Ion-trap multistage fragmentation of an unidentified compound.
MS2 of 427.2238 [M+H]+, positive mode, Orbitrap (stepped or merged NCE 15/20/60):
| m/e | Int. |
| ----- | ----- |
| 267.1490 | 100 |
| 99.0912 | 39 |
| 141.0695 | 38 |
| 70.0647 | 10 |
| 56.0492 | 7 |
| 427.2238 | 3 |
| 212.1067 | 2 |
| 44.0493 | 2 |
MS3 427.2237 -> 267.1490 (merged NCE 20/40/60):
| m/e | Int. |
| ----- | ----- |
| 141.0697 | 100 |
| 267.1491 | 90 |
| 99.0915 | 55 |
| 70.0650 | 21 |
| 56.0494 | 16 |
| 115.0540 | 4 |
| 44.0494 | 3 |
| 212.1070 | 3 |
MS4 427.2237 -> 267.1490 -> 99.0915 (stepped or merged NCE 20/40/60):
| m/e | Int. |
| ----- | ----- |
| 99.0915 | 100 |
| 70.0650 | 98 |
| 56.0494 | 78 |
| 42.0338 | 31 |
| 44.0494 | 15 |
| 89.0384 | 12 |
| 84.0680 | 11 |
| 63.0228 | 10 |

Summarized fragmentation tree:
C25H27N6O+ -(C8H8N4)-> C17H19N2O+ -(C12H8O)-> C5H11N2+
Proposed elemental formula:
C25H26N6O
Suggested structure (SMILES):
c1cc(-n2nnnc2CN2CCN(C(=O)Cc3cccc4ccccc34)CC2)ccc1C
